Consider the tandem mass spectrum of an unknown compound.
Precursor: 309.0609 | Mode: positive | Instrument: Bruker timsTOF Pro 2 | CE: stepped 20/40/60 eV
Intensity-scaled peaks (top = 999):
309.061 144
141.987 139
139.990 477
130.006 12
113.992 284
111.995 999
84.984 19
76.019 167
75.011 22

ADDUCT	[M+H]+
FORMULA	C15H11ClF2N2O
SMILES	O=C(c1ccc(Cl)cn1)N1CCCc2c(F)cc(F)cc21
